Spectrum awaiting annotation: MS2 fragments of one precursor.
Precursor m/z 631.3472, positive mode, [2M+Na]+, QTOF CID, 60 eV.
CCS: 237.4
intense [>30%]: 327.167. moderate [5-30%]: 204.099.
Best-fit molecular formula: C17H24N2O3
Connectivity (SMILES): COCc1ccc(C2CCCN2C(=O)NC2CC=CCC2)o1
